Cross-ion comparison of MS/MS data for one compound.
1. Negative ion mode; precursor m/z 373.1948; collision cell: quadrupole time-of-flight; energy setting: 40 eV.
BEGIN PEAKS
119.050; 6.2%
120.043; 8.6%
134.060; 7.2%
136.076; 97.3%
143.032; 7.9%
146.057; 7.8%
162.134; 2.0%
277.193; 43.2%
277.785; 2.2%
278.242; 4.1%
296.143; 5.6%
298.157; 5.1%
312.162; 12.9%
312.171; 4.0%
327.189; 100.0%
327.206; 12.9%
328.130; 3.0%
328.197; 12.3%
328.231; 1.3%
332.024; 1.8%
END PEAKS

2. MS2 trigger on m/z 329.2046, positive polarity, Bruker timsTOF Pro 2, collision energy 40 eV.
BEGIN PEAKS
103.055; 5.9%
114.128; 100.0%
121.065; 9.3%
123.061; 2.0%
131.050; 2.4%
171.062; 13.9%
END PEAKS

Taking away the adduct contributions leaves 328.1966 from 373.1948 as [M+HCOO]-, 328.1973 from 329.2046 as [M+H]+.
Q: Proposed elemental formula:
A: C17H26F2N2O2
Q: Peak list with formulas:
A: from the [M+H]+ precursor, 171.062 C9H9F2O+; 114.128 C7H16N+
Q: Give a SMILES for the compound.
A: c1(C(C)NC(=O)C(CC(C)(C)C)NC)cccc(OC(F)F)c1
